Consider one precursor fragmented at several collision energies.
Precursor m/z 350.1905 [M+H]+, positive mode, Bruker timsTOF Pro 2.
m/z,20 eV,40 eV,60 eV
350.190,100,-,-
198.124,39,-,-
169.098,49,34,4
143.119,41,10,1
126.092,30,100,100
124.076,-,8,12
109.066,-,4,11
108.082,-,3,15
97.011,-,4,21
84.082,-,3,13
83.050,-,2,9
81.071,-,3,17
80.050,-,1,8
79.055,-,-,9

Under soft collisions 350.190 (C18H28N3O2S+) leads; under hard collisions 126.092 (C7H12NO+) leads.
fragments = 198.124 C9H16N3O2+; 169.098 C8H13N2O2+; 143.119 C7H15N2O+; 126.092 C7H12NO+; 124.076 C7H10NO+; 109.066 C7H9O+; 108.082 C7H10N+; 97.011 C5H5S+
formula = C18H27N3O2S
smiles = c1ccsc1C1(CNC(=O)N2CCCC(CC(N)=O)C2)CCCC1
